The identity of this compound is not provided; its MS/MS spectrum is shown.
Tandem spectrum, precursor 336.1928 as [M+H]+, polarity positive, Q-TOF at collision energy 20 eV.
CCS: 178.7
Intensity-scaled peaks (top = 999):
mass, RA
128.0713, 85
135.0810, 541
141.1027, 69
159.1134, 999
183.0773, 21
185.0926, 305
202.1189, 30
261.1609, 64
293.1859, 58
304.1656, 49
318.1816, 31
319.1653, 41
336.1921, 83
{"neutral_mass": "335.1845", "fragments": "319.1653 C17H23N2O4+, 304.1656 C16H22N3O3+, 261.1609 C15H21N2O2+, 185.0926 C8H13N2O3+, 159.1134 C7H15N2O2+, 141.1027 C7H13N2O+, 135.0810 C9H11O+, 128.0713 C6H10NO2+", "neutral_losses": "H3N (ammonia) to 319.1653, CH4O (methanol) to 304.1656", "formula": "C17H25N3O4", "rdbe": "7", "groups": "amide; alcohol; methoxy; urea; benzene ring; pyrrolidine", "smiles": "CNC(=O)CC1CN(C(=O)NCc2ccc(COC)cc2)CC1O", "name": "rac-(3R,4S)-3-hydroxy-N-{[4-(methoxymethyl)phenyl]methyl}-4-[(methylcarbamoyl)methyl]pyrrolidine-1-carboxamide"}
